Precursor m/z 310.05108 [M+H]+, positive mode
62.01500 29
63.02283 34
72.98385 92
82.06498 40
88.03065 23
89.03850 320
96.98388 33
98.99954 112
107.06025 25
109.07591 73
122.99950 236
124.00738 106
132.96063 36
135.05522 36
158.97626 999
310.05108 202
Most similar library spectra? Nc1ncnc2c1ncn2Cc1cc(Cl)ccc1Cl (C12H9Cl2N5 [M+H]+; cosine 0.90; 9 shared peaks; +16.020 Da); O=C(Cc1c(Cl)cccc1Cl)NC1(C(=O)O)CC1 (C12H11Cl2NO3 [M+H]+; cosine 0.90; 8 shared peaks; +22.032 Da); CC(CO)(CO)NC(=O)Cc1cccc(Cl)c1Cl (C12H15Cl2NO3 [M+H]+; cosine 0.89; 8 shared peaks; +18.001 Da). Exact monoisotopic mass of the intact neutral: 309.0436. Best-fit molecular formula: C14H13Cl2N3O. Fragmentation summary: 158.97626 C7H5Cl2+, 124.00738 C7H5Cl+, 122.99950 C7H4Cl+, 109.07591 C6H9N2+, 89.03850 C7H5+. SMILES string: Cc1ncnc(C(=O)NCc2ccc(Cl)cc2Cl)c1C. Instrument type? Orbitrap ID-X, MSn scans merged into one pseudo-MS2. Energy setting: merged NCE 20/30/40/60.
